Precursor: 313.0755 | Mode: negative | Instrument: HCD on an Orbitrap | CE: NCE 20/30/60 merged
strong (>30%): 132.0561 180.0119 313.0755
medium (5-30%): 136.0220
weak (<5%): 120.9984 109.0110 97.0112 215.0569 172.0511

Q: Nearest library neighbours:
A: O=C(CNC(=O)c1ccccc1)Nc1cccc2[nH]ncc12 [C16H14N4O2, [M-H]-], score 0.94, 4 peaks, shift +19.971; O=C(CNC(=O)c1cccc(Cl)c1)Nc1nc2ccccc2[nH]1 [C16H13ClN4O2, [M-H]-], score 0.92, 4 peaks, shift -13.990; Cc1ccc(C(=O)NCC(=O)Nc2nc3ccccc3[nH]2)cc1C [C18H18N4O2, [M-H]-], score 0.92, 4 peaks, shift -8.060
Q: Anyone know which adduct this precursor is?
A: [M-H]-
Q: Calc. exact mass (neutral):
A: 314.0837
Q: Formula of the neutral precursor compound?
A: C15H14N4O2S
Q: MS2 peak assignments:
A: 180.0119 C8H6NO2S-; 136.0220 C7H6NS-; 132.0561 C7H6N3-; 120.9984 C6H3NS-; 109.0110 C6H5S-; 97.0112 C5H5S-
Q: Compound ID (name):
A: N-(1H-1,3-BENZODIAZOL-2-YL)-2-[(3-METHYLTHIOPHEN-2-YL)FORMAMIDO]ACETAMIDE
Q: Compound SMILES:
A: O=C(CNC(=O)c1sccc1C)Nc1nc2ccccc2[nH]1
